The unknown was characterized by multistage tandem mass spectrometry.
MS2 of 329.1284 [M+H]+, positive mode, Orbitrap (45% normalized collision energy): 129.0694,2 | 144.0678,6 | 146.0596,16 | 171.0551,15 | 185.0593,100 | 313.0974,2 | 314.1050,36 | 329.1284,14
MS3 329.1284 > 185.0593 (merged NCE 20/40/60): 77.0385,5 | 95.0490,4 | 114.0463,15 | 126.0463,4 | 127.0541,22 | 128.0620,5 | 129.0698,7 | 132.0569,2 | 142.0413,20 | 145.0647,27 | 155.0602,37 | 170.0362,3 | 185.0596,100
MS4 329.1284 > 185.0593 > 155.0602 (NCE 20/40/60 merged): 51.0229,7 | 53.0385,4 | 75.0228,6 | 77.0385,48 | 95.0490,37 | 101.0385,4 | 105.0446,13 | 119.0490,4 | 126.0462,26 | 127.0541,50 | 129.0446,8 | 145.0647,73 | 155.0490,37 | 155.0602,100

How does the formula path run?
C21H17N2O2+ -(C9H8N2)-> C12H9O2+
Molecular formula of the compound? C21H16N2O2
Write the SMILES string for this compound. c1(OC)cc2ccccc2cc1C(=O)Nc1cccc2ncccc12
